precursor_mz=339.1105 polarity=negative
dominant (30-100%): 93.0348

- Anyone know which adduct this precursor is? [M-H]-
- Which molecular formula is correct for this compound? C17H16N4O4
- Which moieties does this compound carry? amide, benzene ring, furan, pyrazole
- Suggested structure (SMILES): NC(=O)Cn1ccc(NC(=O)c2occc2COc2ccccc2)n1
- Instrument: Bruker timsTOF Pro 2
- CE: 60 eV
- CCS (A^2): 183.3
